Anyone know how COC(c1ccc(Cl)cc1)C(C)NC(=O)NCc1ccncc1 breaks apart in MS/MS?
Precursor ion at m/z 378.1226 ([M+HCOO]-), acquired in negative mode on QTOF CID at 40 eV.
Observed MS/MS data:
- Medium, 5-30%: 105.046 [C6H5N2-],150.066 [C7H8N3O-]
- Strong, above 30% of base peak: 133.041 [C7H5N2O-],166.043 [C9H9ClN-]
CCS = 190.5
